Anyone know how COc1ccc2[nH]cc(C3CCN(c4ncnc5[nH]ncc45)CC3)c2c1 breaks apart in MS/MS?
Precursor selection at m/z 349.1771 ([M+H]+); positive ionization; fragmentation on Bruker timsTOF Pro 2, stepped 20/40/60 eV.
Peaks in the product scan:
Low abundance [<5%] | 265.0963; 121.0514 [C5H5N4+]; 184.0759 [C12H10NO+]; 199.0989; 198.0919 [C13H12NO+]; 120.0445; 186.0891
Less abundant [5-30%] | 174.0788 [C8H8N5+]; 202.1092 [C10H12N5+]; 146.0607 [C9H8NO+]; 173.0832 [C9H9N4+]; 172.0758 [C11H10NO+]
Abundant [>30%] | 349.1782 [C19H21N6O+]; 148.0630 [C6H6N5+]
CCS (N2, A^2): 187.8
